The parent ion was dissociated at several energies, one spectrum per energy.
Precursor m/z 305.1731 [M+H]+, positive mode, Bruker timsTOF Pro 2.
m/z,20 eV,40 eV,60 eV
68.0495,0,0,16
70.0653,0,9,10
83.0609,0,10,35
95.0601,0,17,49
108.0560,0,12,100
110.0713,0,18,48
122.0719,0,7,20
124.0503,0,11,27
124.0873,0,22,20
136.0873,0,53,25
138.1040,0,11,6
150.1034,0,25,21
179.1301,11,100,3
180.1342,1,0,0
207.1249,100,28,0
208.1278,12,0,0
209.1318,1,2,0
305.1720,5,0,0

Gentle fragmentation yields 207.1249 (C10H15N4O+) as the main ion, while stronger fragmentation makes 108.0560 (C5H6N3+) the main ion.
- Assigned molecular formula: C14H20N6O2
- Any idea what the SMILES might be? N1(c2cnn(C)c2)CCN(C(C)c2nc(CC)no2)CC1=O
